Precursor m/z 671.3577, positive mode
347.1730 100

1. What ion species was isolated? [2M+Na]+
2. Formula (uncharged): C20H24N2O2
3. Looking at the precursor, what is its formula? C40H48N4NaO4+
4. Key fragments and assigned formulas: 347.1730 C20H24N2NaO2+
5. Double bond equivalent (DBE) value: 10
6. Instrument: Bruker timsTOF Pro 2
7. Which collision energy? 60 eV
8. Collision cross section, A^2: 259.0
